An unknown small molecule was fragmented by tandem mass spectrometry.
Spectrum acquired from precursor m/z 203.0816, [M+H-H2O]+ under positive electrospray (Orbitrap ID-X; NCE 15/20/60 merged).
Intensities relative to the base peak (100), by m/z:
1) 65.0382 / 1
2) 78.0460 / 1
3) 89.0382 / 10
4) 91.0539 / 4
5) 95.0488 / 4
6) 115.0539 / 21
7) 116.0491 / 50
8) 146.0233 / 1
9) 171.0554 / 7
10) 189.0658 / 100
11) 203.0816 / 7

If [M+H-H2O]+ is correct, the neutral compound is 203.0816 + 17.0033 = 220.0849 Da.
Considering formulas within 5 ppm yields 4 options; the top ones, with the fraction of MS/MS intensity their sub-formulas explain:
C11H12N2O3 +0.4 ppm, 100%
C6H13ClN6O +4.3 ppm, 52%
C8H13FN2O4 -4.8 ppm, 6%
A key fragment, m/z 89.0382, matches C7H5+ derived from C11H12N2O3 and has no counterpart in C6H13ClN6O.
Consensus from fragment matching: C11H12N2O3 (+0.4 ppm error, RDBE 7).
Observed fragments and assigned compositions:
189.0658 C10H9N2O2+, loss of CH2
171.0554 C10H7N2O+, loss of CH4O
95.0488 C6H7O+, loss of C5H4N2O
89.0382 C7H5+, loss of C4H6N2O2
Assigned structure O=C(Nc1cccc(C(=O)O)c1)NC1CC1; molecular formula C11H12N2O3.
